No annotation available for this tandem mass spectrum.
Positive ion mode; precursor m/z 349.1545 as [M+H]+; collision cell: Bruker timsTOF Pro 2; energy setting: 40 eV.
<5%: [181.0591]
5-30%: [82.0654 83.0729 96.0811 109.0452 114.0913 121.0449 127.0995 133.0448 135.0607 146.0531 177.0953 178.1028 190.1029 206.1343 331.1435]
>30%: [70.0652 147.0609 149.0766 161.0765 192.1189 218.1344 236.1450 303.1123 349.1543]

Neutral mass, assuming [M+H]+: 349.1545 - 1.0073 = 348.1472 Da.
67 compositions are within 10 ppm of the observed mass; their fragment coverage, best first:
C16H20F4N2O2 +3.3 ppm, 100%
C16H23F3N2OS -3.1 ppm, 92%
C11H18F2N8O3 +0.7 ppm, 91%
C18H21FN2O4 -3.8 ppm, 91%
Fragment-based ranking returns C16H20F4N2O2; error = +3.3 ppm, RDBE = 6.
Candidate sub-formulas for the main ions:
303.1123 C14H15F4N2O+, loss of C2H6O
236.1450 C14H19FNO+, loss of C2H2F3NO
192.1189 C12H15FN+, loss of C4H6F3NO2
161.0765 C11H10F+, loss of C5H11F3N2O2
149.0766 C10H10F+, loss of C6H11F3N2O2
147.0609 C10H8F+, loss of C6H13F3N2O2
70.0652 C4H8N+, loss of C12H13F4NO2
Which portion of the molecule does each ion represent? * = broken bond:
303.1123 *CN1CCC(c2ccc(F)cc2)C(NC(=O)C(F)(F)F)C1
236.1450 *C1CN(CCCO)CCC1c1ccc(F)cc1
192.1189 *CN1CCC(c2ccc(F)cc2)C(*)C1
Identified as O=C(NC1CN(CCCO)CCC1c1ccc(F)cc1)C(F)(F)F (molecular formula C16H20F4N2O2).
